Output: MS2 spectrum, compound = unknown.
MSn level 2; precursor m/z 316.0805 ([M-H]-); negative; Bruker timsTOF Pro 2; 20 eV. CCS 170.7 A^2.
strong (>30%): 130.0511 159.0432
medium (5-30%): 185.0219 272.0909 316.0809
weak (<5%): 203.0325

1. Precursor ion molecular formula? C14H13F3NO4-
2. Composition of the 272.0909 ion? C13H13F3NO2-
3. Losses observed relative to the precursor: CO2 (carbon dioxide) to 272.0909
4. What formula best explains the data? C14H14F3NO4
5. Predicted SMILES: O=C(O)C1COCCN1C(=O)Cc1cccc(C(F)(F)F)c1
